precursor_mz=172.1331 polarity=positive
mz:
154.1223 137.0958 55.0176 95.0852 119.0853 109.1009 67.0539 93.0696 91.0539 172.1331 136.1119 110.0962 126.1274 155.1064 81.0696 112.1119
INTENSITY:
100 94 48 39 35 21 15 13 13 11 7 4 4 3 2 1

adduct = [M+H]+
neutral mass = 171.1259
candidate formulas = C9H17NO2 (-0.6 ppm)
formula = C9H17NO2
fragments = 154.1223 C9H16NO+, 137.0958 C9H13O+, 55.0176 C3H3O+
neutral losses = H2O (water) to 154.1223
class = Amino acids, peptides, and analogues
groups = carboxylic acid; primary amine
name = gabapentin
smiles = NCC1(CC(=O)O)CCCCC1
instrument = Orbitrap ID-X
collision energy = NCE 30
